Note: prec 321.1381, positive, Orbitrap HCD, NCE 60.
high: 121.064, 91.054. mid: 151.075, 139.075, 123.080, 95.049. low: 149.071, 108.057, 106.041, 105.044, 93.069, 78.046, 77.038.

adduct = [M+H]+
formula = C15H20N4O2S
name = 1-[(2,5-dimethoxyphenyl)methyl]-4-(1,3,4-thiadiazol-2-yl)piperazine
smiles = COc1ccc(OC)c(CN2CCN(c3nncs3)CC2)c1
